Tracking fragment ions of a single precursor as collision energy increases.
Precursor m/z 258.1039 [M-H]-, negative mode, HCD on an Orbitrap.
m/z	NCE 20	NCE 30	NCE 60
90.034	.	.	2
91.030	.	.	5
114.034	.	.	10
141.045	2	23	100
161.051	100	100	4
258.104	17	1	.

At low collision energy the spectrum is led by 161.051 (C9H6FN2-); at high energy, 141.045 (C9H5N2-) takes over.
{"formula": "C14H14FN3O", "smiles": "O=C(NCC1CC1)c1cc(-c2ccn[nH]2)ccc1F"}
